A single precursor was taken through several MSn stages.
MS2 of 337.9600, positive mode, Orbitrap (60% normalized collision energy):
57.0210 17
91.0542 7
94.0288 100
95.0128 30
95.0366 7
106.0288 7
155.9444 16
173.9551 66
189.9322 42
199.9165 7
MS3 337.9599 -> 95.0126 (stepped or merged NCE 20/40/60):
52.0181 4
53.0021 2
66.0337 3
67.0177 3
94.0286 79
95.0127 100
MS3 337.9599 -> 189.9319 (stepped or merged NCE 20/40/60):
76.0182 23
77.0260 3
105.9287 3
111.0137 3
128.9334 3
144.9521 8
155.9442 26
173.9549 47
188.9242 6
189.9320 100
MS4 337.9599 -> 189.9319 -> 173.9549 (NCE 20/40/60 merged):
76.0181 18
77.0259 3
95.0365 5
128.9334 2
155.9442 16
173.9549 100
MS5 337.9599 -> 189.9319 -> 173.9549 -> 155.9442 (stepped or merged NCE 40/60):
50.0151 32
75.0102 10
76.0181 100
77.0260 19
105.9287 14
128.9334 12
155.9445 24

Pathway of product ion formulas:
C12H9BrN3O2S+ -(C7H4N2O2)-> C5H5BrNS+
ADDUCT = [M+H]+
FORMULA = C12H8BrN3O2S
SMILES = Brc1ccc(SCc2noc(-c3ccco3)n2)nc1
